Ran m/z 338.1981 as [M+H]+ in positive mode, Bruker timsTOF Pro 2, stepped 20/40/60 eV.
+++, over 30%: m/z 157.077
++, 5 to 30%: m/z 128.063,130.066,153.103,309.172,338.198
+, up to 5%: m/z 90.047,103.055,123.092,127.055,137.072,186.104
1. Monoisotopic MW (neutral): 337.1903
2. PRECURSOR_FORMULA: C19H24N5O+
3. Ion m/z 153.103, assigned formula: C8H13N2O+
4. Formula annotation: C19H23N5O
5. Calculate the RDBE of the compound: 11
6. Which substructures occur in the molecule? secondary amine; benzene ring; pyrazole
7. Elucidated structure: Cn1nccc1C1OCCC1CNCc1ccc(-n2cccn2)cc1
